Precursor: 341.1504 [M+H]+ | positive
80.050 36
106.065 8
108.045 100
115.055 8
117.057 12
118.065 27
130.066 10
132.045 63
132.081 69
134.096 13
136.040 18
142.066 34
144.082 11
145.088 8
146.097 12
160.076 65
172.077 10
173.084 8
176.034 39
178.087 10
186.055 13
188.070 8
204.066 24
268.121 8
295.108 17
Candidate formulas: C19H20N2O4 (+2.4 ppm), C14H18F2N6O2 (-8.3 ppm), C9H21ClF4N6O (+8.7 ppm); 62 CHNOPSFCl formulas within 10 ppm. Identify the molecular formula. C19H20N2O4. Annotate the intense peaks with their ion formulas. 204.066 C11H10NO3+; 160.076 C10H10NO+; 142.066 C10H8N+; 132.081 C9H10N+; 132.045 C8H6NO+; 118.065 C8H8N+; 108.045 C6H6NO+; 80.050 C5H6N+. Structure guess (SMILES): n1oc(C(=O)N2CCCc3cc(C(=O)OCC)ccc32)cc1C1CC1. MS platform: Bruker timsTOF Pro 2. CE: 40 eV. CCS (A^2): 185.3.
